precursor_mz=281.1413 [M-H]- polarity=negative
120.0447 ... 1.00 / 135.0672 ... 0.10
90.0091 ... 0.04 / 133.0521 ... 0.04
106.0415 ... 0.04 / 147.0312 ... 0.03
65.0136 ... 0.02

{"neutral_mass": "282.1481", "candidate_formulas": "C16H18N4O (+1.8 ppm), C8H22N6O3S (+4.1 ppm), C11H24FN2O3P (-8.1 ppm); 18 CHNOPSFCl formulas within 10 ppm", "formula": "C16H18N4O", "fragments": "147.0312 C6H3N4O-, 135.0672 C6H7N4-, 133.0521 C6H5N4-, 106.0415 C5H4N3-", "smiles": "Cc1ccc(CC(=O)Nc2c(C#N)c(C)nn2C)cc1C", "instrument": "Bruker timsTOF Pro 2", "collision_energy": "60 eV", "ccs": "174.8"}
